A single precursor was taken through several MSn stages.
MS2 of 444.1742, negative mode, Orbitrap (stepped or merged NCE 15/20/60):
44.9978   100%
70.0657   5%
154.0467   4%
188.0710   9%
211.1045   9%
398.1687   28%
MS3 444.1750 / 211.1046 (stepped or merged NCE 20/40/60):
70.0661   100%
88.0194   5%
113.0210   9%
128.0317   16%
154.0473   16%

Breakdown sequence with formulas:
C23H24F2N3O4-, minus C12H11NO4 gives C11H13F2N2-
{"adduct": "[M+HCOO]-", "formula": "C22H23F2N3O2", "smiles": "CN1CC(C(=O)N2CCCN(c3ccc(F)c(F)c3)CC2)c2ccccc2C1=O"}
